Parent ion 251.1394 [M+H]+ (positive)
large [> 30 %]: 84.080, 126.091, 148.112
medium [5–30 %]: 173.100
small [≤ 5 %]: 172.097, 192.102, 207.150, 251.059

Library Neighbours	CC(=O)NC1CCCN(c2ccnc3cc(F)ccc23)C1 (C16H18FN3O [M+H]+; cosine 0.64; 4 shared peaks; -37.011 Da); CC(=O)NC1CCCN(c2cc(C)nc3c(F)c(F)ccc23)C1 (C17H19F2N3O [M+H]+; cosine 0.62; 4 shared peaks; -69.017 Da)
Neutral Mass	250.1317
Formula	C13H18N2O3
Fragments	192.102 C11H14NO2+, 148.112 C10H14N+, 126.091 C7H12NO+, 84.080 C5H10N+
Groups	carboxylic acid, amide, piperidine
Smiles	N1(C(C)=O)CCCCC1c1ccc(C(=O)O)n1C
Instrument	Orbitrap ID-X
Collision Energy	15% (normalized)
